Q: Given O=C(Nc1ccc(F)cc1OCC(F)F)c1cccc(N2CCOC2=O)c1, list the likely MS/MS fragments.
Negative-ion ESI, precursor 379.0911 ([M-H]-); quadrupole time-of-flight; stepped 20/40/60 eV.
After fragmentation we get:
[95.031, 22] "C6H4F-"|[122.041, 9] "C7H5FN-"|[126.036, 10] "C6H5FNO-"|[149.029, 16] "C8H4FNO-"|[150.036, 42] "C8H5FNO-"|[152.016, 63] "C7H3FNO2-"|[295.090, 15]|[339.079, 19] "C18H12FN2O4-"|[359.086, 100] "C18H13F2N2O4-"|[379.093, 58] "C18H14F3N2O4-".
